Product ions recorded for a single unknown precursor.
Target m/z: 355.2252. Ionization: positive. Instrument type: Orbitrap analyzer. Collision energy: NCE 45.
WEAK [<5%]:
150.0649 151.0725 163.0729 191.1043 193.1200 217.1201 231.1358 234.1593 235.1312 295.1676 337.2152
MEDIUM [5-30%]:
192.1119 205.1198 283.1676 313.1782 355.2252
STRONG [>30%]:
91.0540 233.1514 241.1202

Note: [M+H]+ assumed; M = 355.2252 - 1.0073 = 354.2179 Da.
Mass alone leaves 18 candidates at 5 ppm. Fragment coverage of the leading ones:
C17H31N4O2P -1.5 ppm, 87%
C21H29F3O +2.5 ppm, 100%
C19H26N6O +3.1 ppm, 99%
Both C19H26N6O and C21H29F3O account for the product ions equally. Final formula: C19H26N6O (+3.1 ppm, RDBE 10).
Explaining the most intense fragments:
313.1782 C16H21N6O+, loss of propene (C3H6)
283.1676 C15H19N6+, loss of C4H8O
241.1202 C12H13N6+, loss of C7H14O
233.1514 C11H17N6+, loss of C8H10O
205.1198 C9H13N6+, loss of C10H14O
191.1043 C8H11N6+, loss of C11H16O
91.0540 C7H7+, loss of C12H20N6O; benzyl/tropylium
Candidate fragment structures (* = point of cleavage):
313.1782 *n1cnc2c(NCc3ccccc3)nc(NC(CC)CO)nc21
283.1676 *Nc1nc(NCc2ccccc2)c2ncn(C(C)C)c2n1
241.1202 *Nc1nc(NCc2ccccc2)c2ncn(*)c2n1
233.1514 *Nc1nc(NC(*)CC)nc2c1ncn2C(C)C
Everything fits roscovitine, C19H26N6O, SMILES CCC(CO)Nc1nc(NCc2ccccc2)c2ncn(C(C)C)c2n1.
